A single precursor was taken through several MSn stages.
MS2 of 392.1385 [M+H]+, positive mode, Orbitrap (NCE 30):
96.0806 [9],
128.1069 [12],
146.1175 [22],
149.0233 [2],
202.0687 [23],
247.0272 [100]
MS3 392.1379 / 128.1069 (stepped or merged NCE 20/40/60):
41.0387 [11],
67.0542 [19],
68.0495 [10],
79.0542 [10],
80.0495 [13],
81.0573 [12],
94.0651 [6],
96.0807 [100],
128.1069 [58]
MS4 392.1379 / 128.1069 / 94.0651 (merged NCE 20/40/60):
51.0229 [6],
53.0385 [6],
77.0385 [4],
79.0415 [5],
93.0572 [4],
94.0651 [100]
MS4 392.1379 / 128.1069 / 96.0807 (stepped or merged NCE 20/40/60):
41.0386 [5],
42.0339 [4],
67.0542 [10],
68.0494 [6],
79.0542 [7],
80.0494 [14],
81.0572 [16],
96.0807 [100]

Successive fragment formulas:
C19H23ClN3O4+, minus C12H9ClN2O3 gives C7H14NO+, minus CH6O gives C6H8N+
C19H23ClN3O4+, minus C12H9ClN2O3 gives C7H14NO+, minus CH4O gives C6H10N+
FORMULA	C19H22ClN3O4
SMILES	C1CN(C(=O)Nc2ccnc(Oc3ccccc3Cl)c2)CCC1(O)COC
